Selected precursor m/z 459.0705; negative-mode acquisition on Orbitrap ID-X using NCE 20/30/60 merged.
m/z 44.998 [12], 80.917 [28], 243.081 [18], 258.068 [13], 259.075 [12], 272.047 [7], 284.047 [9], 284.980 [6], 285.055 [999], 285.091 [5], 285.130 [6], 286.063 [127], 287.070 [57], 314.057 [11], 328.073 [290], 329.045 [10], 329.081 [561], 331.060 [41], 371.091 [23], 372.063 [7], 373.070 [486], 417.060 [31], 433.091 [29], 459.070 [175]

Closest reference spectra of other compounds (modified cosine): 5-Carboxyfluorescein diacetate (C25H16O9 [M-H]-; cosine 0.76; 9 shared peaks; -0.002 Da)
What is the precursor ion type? [M-H]-
Write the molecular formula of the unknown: C25H16O9
Precursor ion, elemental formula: C25H15O9-
Compound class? Benzopyrans / 1-benzopyrans
Key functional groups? carboxylic acid, ester, lactone, benzene ring
Compound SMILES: CC(=O)Oc1ccc2c(c1)Oc1cc(OC(C)=O)ccc1C21OC(=O)c2ccc(C(=O)O)cc21
Identify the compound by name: 6-Carboxyfluorescein diacetate
